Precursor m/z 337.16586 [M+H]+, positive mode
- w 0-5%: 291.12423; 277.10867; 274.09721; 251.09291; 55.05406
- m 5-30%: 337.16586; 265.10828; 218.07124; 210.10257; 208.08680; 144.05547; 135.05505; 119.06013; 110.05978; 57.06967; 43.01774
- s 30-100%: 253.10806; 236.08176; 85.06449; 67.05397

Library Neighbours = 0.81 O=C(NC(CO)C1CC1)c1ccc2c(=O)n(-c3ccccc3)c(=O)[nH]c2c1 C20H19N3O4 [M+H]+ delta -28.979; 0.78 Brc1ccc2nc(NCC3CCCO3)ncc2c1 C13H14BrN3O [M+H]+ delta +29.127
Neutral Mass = 336.1586
Candidate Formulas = C19H20N4O2 (-0.1 ppm), C13H25ClF4N2O (-1.7 ppm), C16H24ClF3N2 (+1.7 ppm), C12H17FN10O (+4.5 ppm); 22 CHNOPSFCl formulas within 5 ppm
Formula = C19H20N4O2
Diagnostic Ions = 57.06967 = butyl cation
Name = GNF-Pf-2034
Smiles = Oc1cccc(Nc2nc(NCC3CCCO3)c3ccccc3n2)c1
Instrument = Orbitrap ID-X
Collision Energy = NCE 60
